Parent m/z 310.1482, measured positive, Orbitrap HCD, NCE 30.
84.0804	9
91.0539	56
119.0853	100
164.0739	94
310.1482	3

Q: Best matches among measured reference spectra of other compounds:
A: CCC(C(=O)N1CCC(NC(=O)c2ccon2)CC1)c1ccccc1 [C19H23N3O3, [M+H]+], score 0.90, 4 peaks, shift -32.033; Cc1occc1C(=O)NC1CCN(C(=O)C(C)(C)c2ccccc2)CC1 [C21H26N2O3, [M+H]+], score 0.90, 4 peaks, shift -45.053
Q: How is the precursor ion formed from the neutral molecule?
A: [M+H]+
Q: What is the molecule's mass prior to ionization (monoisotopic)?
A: 309.1399
Q: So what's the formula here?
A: C16H23NO3S
Q: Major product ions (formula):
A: 164.0739 C6H14NO2S+, 119.0853 C9H11+, 91.0539 C7H7+, 84.0804 C5H10N+
Q: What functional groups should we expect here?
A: amide, sulfone, benzene ring, piperidine
Q: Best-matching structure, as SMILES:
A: C(CC)(C(=O)N1CCC(S(C)(=O)=O)CC1)c1ccccc1
